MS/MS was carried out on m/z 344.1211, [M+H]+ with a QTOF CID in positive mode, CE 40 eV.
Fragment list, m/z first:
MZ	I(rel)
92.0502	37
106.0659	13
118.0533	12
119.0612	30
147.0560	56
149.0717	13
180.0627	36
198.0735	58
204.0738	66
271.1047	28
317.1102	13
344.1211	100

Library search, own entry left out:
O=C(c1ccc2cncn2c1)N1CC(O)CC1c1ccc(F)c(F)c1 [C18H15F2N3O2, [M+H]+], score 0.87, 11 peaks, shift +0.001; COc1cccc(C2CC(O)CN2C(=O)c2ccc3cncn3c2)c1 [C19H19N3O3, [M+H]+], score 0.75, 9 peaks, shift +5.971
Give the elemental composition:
C18H15F2N3O2
Interpreted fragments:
198.0735 C10H10F2NO+, 180.0627 C10H8F2N+
SMILES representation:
O=C(c1ccc2cncn2c1)N1CC(O)CC1c1cc(F)ccc1F
What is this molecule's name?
5-(2,5-difluorophenyl)-1-{imidazo[1,5-a]pyridine-6-carbonyl}pyrrolidin-3-ol
